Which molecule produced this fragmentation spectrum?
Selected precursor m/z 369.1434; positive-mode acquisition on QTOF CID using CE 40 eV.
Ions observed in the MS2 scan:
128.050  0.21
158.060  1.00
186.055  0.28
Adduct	[M+H]+
Formula	C18H19F3N2O3
Smiles	O=C(Cn1ccc2ccccc2c1=O)N1CCCC(O)(C(F)(F)F)CC1
